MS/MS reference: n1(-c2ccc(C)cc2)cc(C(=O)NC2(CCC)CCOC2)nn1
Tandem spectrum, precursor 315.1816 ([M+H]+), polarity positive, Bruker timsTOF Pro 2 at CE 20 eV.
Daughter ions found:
# mz,I(rel)
83.086,0.05
95.086,0.06
113.097,0.47
117.058,0.04
132.081,0.66
147.092,0.03
157.077,0.04
158.061,0.47
175.088,0.09
185.083,0.03
186.067,0.04
203.094,0.88
287.176,0.04
315.182,1.00
CCS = 179.8
